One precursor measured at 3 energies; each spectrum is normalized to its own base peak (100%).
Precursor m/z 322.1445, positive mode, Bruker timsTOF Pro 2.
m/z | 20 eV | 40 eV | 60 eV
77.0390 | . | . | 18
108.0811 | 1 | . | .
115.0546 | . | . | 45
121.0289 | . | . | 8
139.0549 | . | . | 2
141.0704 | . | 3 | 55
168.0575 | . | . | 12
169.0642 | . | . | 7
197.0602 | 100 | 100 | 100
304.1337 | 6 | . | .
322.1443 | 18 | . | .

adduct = [M+H]+
fragments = 197.0602 C13H9O2+; 168.0575 C12H8O+; 141.0704 C11H9+; 77.0390 C6H5+
formula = C20H19NO3
smiles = C#CC1(O)CCN(C(=O)c2ccccc2Oc2ccccc2)CC1
